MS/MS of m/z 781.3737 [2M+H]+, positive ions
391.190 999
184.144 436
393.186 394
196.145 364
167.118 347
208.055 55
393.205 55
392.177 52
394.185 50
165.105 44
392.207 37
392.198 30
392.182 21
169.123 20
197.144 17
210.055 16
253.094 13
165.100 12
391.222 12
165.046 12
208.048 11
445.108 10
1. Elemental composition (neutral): C20H27ClN4O2
2. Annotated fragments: 391.190 C20H28ClN4O2+; 196.145 C10H18N3O+; 184.144 C9H18N3O+
3. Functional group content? amide; secondary amine; urea; benzene ring; piperidine; pyrrolidine; aryl chloride
4. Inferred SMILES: O=C(NCCN1CC2CCCCN2C1=O)C1CNCC1c1ccc(Cl)cc1
5. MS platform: Bruker timsTOF Pro 2
6. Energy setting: 60 eV
7. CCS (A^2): 284.9
